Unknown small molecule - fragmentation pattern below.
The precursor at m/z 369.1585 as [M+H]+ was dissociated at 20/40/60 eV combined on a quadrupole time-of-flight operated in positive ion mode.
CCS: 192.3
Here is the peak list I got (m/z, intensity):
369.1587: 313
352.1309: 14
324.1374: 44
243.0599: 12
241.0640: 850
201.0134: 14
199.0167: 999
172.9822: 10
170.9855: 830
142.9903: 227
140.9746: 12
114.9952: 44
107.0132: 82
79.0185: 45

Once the [M+H]+ adduct is accounted for, M = 369.1585 - 1.0073 = 368.1512 Da.
Elemental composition C18H25ClN2O4 (+2.5 ppm, RDBE 7), picked from 82 formulas within 10 ppm.
How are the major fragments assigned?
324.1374 C17H23ClNO3+, loss of formamide (or NH3 + CO) (CH3NO)
199.0167 C9H8ClO3+, loss of C9H18N2O
79.0185 C5H3O+, loss of C13H23ClN2O3
The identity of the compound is NC(=O)C1(C)CCN(C(=O)c2cc(Cl)c(OCCC)c(OCC)c2)C1, formula C18H25ClN2O4.
